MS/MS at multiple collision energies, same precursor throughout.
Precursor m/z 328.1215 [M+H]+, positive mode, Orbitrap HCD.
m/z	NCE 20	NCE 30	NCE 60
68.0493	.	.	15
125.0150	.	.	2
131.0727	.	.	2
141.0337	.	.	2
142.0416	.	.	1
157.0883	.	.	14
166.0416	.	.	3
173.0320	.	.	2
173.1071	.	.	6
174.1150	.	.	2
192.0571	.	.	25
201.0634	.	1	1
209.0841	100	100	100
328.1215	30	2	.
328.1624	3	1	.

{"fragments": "209.0841 C11H14ClN2+, 192.0571 C11H11ClN+, 157.0883 C11H11N+, 68.0493 C4H6N+", "formula": "C18H18ClN3O", "smiles": "Cc1ccc(N(C(=O)Nc2ccccc2)C2=NCCC2)cc1Cl"}
